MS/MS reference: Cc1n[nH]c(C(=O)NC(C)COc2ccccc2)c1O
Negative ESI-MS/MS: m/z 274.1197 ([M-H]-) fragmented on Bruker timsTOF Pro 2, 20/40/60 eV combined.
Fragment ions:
93.0348 100 C6H5O-
121.0279 4
123.0198 9 C5H3N2O2-
180.0781 41 C8H10N3O2-
CCS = 170.5
